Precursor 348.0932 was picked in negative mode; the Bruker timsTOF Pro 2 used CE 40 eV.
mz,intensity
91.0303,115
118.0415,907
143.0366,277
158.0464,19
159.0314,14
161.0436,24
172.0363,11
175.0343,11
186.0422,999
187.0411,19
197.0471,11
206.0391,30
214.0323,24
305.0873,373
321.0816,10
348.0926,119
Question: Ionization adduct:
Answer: [M-H]-
Question: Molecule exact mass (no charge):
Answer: 349.0997
Question: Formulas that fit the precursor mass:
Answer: C18H15N5OS (+2.1 ppm), C12H26Cl2NO4P (+8.1 ppm), C15H11N9O2 (-8.9 ppm); 85 CHNOPSFCl formulas within 10 ppm
Question: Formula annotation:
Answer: C18H15N5OS
Question: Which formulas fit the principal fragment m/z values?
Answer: 143.0366 C7H3N4-; 118.0415 C6H4N3-
Question: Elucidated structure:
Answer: Cc1sc(NC(=O)c2ccc3nncn3c2)nc1Cc1ccccc1
Question: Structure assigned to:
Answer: N-(4-benzyl-5-methyl-1,3-thiazol-2-yl)-[1,2,4]triazolo[4,3-a]pyridine-6-carboxamide
